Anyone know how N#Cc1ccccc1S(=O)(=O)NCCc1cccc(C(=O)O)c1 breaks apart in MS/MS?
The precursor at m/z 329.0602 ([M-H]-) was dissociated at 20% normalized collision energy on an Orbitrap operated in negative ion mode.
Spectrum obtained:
- strong [>30%]: 329.0595
- medium [5-30%]: 135.0445 181.0071 221.1077 285.0696
- weak [<5%]: 92.0500 116.0500 117.0452 118.0293 162.0554 265.0976
